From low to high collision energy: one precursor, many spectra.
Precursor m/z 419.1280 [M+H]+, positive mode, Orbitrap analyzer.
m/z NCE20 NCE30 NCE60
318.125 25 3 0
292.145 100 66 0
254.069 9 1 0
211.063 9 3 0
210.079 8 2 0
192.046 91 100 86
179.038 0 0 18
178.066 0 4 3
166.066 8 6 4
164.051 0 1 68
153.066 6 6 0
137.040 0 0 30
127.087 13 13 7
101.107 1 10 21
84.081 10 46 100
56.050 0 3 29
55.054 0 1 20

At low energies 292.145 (C15H19FN3O2+) dominates the spectrum; 84.081 (C5H10N+) does so at high energies.
Note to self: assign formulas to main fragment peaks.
318.125 C16H17FN3O3+; 292.145 C15H19FN3O2+; 192.046 C10H7FNO2+; 164.051 C9H7FNO+; 127.087 C6H11N2O+; 101.107 C5H13N2+; 84.081 C5H10N+; 56.050 C3H6N+
Neutral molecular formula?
C20H20ClFN4O3
What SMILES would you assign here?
COc1ccc(F)c2[nH]c(C(=O)NC3CCN(C(=O)c4cc(Cl)c[nH]4)CC3)cc12
